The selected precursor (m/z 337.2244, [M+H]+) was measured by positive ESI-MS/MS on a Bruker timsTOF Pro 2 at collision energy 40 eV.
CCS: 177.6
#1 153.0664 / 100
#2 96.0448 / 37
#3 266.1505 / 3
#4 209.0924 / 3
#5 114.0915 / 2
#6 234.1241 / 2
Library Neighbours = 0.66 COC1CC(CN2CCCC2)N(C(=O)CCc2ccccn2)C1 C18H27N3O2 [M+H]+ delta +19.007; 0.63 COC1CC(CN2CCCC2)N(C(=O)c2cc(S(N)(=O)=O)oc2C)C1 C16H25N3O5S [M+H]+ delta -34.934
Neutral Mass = 336.2161
Formula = C17H28N4O3
Fragments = 266.1505 C13H20N3O3+; 153.0664 C7H9N2O2+; 96.0448 C5H6NO+
Neutral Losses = C4H9N (pyrrolidine) to 266.1505
Rdbe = 6
Smiles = O=c1n(C)cc(CN2CC(OC)CC2CN2CCCC2)c(=O)n1C
